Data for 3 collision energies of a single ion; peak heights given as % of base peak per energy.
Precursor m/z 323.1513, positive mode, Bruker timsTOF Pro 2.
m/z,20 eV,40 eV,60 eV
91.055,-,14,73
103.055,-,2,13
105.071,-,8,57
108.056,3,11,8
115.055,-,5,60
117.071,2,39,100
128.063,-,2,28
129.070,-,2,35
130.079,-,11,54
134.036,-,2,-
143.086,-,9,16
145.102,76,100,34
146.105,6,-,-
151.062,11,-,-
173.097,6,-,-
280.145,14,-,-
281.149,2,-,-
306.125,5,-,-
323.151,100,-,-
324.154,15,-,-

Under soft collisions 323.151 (C18H19N4O2+) leads; under hard collisions 117.071 (C9H9+) leads.
- PRECURSOR_TYPE: [M+H]+
- Formula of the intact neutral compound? C18H18N4O2
- Name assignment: 5-(5-{6,7,8,9-tetrahydro-5H-benzo[7]annulen-7-yl}-1,2,4-oxadiazol-3-yl)-1H-pyrrole-3-carboxamide
- Putative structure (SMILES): NC(=O)c1c[nH]c(-c2noc(C3CCc4ccccc4CC3)n2)c1
